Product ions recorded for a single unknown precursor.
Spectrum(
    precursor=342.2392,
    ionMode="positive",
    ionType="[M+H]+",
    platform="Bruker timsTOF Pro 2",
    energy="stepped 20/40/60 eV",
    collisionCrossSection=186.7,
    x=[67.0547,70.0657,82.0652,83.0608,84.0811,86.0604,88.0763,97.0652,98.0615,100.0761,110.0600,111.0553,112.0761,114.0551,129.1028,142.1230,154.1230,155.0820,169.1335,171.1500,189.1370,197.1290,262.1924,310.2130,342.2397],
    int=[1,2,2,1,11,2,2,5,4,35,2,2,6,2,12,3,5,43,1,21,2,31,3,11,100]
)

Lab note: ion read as [M+H]+, so M = 342.2392 - 1.0073 = 341.2319 Da.
A 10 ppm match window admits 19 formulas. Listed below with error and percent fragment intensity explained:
C17H31N3O4 +1.4 ppm, 96%
C15H28FN7O -5.9 ppm, 70%
C13H27N9O2 +9.2 ppm, 92%
On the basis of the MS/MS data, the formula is C17H31N3O4 (+1.4 ppm; 4 rings and double bonds).
Fragment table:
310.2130 C16H28N3O3+, loss of methanol (CH4O)
197.1290 C10H17N2O2+, loss of C7H15NO2
171.1500 C9H19N2O+, loss of C8H13NO3
155.0820 C7H11N2O2+, loss of C10H21NO2
129.1028 C6H13N2O+, loss of C11H19NO3
100.0761 C5H10NO+, loss of C12H22N2O3; methylene-morpholinium
84.0811 C5H10N+, loss of C12H22N2O4
Matched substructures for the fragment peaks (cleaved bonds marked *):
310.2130 *C1COCCC1CNC(=O)N1CC(C)C(N2CCOCC2)C1
197.1290 *C(=O)N1CC(C)C(N2CCOCC2)C1
171.1500 *N1CC(C)C(N2CCOCC2)C1
129.1028 *NC(=O)N1CC(*)C(C)C1
The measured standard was N-[(3-methoxyoxan-4-yl)methyl]-3-methyl-4-(morpholin-4-yl)pyrrolidine-1-carboxamide (C17H31N3O4), SMILES COC1COCCC1CNC(=O)N1CC(C)C(N2CCOCC2)C1.
